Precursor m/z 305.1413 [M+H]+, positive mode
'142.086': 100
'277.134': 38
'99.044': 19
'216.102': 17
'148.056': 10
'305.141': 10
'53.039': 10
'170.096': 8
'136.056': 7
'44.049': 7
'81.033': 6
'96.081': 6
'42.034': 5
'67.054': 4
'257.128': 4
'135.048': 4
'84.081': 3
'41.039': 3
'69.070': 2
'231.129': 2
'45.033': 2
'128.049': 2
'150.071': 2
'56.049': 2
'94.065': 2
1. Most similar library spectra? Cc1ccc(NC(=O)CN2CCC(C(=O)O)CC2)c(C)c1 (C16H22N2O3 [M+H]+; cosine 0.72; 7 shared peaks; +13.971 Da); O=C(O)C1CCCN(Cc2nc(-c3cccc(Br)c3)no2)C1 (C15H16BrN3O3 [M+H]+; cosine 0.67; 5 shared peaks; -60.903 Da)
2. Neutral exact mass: 304.1336
3. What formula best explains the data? C15H17FN4O2
4. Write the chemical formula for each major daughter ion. 142.086 C7H12NO2+; 99.044 C5H7O2+; 53.039 C4H5+
5. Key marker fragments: 84.081 = tetrahydropyridinium (piperidine type)
6. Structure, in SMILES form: c1nnn(-c2ccccc2F)c1CN1CCC(C(=O)O)CC1
7. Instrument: Orbitrap ID-X, MSn scans merged into one pseudo-MS2
8. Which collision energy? NCE 15/20/30/40/60 merged
